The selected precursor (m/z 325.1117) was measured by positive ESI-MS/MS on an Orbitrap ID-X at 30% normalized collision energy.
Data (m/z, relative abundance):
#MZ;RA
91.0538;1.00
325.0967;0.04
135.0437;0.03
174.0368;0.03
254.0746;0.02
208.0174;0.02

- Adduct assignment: [M+H]+
- Which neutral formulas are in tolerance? C17H16N4OS (-0.2 ppm), C11H15F3N4O4 (-0.4 ppm), C14H23ClFO3P (-4.1 ppm), C19H17ClN2O (+4.6 ppm); 30 CHNOPSFCl formulas within 5 ppm
- Give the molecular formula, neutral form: C17H16N4OS
- Annotate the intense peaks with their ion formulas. 91.0538 C7H7+
- Double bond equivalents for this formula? 12
- Which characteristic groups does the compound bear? amide, benzene ring, thiazole
- 2D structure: c1ccc(CN(CC)C(=O)c2csc(-c3cnccn3)n2)cc1
